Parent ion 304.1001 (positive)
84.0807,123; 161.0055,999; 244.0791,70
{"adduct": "[M+H]+", "neutral_mass": "303.0929", "candidate_formulas": "C16H17NO3S (-0.3 ppm), C7H19FN5O3PS (-0.7 ppm), C10H23Cl2N3OS (-3.5 ppm); 25 CHNOPSFCl formulas within 5 ppm", "formula": "C16H17NO3S", "neutral_losses": "C2H4O2 (acetic acid) to 244.0791", "smiles": "O=C(O)CC1CCCCN1C(=O)c1cccc2ccsc12", "instrument": "Orbitrap ID-X", "collision_energy": "NCE 30"}
